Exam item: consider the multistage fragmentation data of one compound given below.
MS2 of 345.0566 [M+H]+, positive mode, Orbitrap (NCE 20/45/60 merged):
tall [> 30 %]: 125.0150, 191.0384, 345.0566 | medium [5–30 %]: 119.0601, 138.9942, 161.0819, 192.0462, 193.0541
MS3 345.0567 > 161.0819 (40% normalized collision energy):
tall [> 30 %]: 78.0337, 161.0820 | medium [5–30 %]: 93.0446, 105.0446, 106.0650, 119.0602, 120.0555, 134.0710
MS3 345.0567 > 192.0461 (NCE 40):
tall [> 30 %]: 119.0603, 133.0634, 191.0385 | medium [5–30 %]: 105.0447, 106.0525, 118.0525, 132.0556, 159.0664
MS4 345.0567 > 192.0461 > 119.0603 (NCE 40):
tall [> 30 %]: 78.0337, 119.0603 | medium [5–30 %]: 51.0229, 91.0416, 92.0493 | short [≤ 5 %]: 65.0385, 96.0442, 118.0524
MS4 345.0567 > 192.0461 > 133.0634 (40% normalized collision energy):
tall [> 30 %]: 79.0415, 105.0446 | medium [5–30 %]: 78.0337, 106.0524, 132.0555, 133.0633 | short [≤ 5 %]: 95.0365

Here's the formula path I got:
C16H14ClN4OS+ -(C8H5ClOS)-> C8H9N4+
C16H14ClN4OS+ -(C8H6ClO)-> C8H8N4S+ -(CHNS)-> C7H7N3+
Question: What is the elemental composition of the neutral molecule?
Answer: C16H13ClN4OS
Question: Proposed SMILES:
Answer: C(=O)(CSc1nnc(-c2cccnc2)n1C)c1ccc(Cl)cc1
Question: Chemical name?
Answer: 1-(4-chlorophenyl)-2-{[4-methyl-5-(3-pyridinyl)-4H-1,2,4-triazol-3-yl]sulfanyl}ethanone
